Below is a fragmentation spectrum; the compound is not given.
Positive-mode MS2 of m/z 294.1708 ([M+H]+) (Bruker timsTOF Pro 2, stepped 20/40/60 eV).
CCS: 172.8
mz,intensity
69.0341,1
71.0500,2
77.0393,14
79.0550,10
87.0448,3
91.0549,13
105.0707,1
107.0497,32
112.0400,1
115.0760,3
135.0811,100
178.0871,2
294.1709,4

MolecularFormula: C16H23NO4
Predicted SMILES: CCOc1cccc(CNC(=O)C2(OCC)CCOC2)c1
Which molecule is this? 3-ethoxy-N-[(3-ethoxyphenyl)methyl]oxolane-3-carboxamide
